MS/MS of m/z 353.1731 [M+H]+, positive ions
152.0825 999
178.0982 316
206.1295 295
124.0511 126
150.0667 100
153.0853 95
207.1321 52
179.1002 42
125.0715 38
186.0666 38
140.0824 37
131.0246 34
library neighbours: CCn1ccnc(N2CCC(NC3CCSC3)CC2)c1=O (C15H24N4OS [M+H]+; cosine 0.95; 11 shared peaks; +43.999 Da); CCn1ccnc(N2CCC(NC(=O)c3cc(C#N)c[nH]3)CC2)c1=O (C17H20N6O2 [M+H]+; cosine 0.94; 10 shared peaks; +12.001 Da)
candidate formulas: C13H23F3N6S (+0.3 ppm), C17H25ClN4O2 (-2.2 ppm), C18H20N6O2 (+3.0 ppm), C13H21ClN10 (+5.4 ppm), C16H19F3N6 (+9.9 ppm); 57 CHNOPSFCl formulas within 10 ppm
formula: C18H20N6O2
fragments: 206.1295 C11H16N3O+; 178.0982 C9H12N3O+; 152.0825 C7H10N3O+
rdbe: 12
smiles: CCn1ccnc(N2CCC(NC(=O)c3ccc(C#N)cn3)CC2)c1=O
instrument: Bruker timsTOF Pro 2
collision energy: 40 eV
ccs: 190.9
